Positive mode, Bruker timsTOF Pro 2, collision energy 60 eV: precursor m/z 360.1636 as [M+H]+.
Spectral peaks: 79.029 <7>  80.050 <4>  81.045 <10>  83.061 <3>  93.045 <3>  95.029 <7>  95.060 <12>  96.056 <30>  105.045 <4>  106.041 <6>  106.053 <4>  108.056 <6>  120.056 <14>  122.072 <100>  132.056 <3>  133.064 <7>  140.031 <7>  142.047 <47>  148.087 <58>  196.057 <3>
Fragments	148.087 C8H10N3+; 142.047 C7H6F2N+; 122.072 C6H8N3+; 120.056 C6H6N3+; 95.060 C5H7N2+; 95.029 C6H4F+; 81.045 C4H5N2+; 79.029 C4H3N2+
Formula	C18H19F2N5O
Groups	lactam; tertiary amine; benzene ring; piperazine; aryl fluoride
Smiles	O=C1C(N2CCN(c3cccnn3)CC2)CCN1c1c(F)cccc1F
